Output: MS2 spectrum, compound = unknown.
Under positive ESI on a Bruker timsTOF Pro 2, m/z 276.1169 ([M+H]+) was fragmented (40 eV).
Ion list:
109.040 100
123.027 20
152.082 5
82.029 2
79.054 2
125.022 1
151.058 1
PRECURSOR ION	C14H18N3OS+
FORMULA	C14H17N3OS
RDBE	8
NAME	1-methyl-N-{2-[(4-methylphenyl)sulfanyl]ethyl}-1H-pyrazole-4-carboxamide
SMILES	c1(C(=O)NCCSc2ccc(C)cc2)cnn(C)c1
